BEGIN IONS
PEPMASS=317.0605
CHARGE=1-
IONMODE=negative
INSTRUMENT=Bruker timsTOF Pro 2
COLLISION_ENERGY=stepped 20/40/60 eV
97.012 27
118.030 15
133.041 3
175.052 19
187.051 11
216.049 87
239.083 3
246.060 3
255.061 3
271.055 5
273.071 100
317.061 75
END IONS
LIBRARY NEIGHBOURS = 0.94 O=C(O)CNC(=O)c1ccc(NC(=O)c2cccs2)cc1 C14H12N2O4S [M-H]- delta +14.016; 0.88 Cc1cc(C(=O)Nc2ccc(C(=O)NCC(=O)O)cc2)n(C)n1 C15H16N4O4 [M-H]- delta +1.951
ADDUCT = [M-H]-
FORMULA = C15H14N2O4S
PRECURSOR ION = C15H13N2O4S-
FRAGMENTS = 273.071 C14H13N2O2S-, 271.055 C14H11N2O2S-, 246.060 C13H12NO2S-, 216.049 C12H10NOS-, 187.051 C10H7N2O2-, 175.052 C9H7N2O2-, 118.030 C7H4NO-, 97.012 C5H5S-
NEUTRAL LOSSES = CO2 (carbon dioxide) to 273.071, CH2O2 (formic acid (or H2O + CO)) to 271.055
SMILES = Cc1csc(C(=O)Nc2ccc(C(=O)NCC(=O)O)cc2)c1
NAME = 2-{[4-(4-methylthiophene-2-amido)phenyl]formamido}acetic acid
